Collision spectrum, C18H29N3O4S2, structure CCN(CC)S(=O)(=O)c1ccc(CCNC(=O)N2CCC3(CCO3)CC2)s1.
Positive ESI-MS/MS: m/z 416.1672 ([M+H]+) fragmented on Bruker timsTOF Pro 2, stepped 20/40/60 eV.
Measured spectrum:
m/z 77.0385 intensidad 17
m/z 93.0701 intensidad 29
m/z 110.0969 intensidad 34
m/z 128.1073 intensidad 30
m/z 154.0867 intensidad 23
m/z 215.9784 intensidad 37
m/z 279.1165 intensidad 18
m/z 289.0676 intensidad 100
m/z 306.0934 intensidad 21
m/z 318.0937 intensidad 23
m/z 416.1668 intensidad 24
